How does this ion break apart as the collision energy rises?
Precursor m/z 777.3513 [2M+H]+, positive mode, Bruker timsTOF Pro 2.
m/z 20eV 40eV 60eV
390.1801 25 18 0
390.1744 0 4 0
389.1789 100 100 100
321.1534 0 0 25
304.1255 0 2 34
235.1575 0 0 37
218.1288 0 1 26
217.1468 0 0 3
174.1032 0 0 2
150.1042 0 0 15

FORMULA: C20H22F2N4O2
SMILES: C1(c2nccn2C)CN(C(=O)Cc2cc(F)ccc2F)CC1NC(=O)C1CC1
